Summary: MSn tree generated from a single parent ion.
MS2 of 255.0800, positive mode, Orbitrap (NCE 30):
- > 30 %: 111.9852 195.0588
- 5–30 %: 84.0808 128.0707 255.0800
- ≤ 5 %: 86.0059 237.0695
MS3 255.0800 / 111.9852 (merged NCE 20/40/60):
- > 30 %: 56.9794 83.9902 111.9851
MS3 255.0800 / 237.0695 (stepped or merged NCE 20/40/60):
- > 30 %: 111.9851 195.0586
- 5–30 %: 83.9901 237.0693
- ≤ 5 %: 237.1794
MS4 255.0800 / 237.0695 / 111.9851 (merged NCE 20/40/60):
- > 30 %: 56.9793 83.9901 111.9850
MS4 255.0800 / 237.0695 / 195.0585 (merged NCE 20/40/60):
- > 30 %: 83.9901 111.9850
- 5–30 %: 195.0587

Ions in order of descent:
C11H15N2O3S+, minus C7H13NO2 gives C4H2NOS+
C11H15N2O3S+, minus H2O gives C11H13N2O2S+, minus C7H11NO gives C4H2NOS+
C11H15N2O3S+, minus H2O gives C11H13N2O2S+, minus C2H2O gives C9H11N2OS+
{"adduct": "[M+H]+", "formula": "C11H14N2O3S", "smiles": "O=C(O)CC1CCCCN1C(=O)c1cncs1"}
